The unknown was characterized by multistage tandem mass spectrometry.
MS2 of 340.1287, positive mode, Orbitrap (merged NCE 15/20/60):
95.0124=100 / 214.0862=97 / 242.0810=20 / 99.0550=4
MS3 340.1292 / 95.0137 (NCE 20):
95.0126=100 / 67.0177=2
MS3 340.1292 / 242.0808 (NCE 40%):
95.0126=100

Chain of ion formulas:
C18H18N3O4+, minus C13H15N3O2 gives C5H3O2+
C18H18N3O4+, minus C4H6N2O gives C14H12NO3+
{"adduct": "[M+H]+", "formula": "C18H17N3O4", "smiles": "Cc1cc(NC(=O)C(Cc2ccccc2)NC(=O)c2ccco2)no1"}
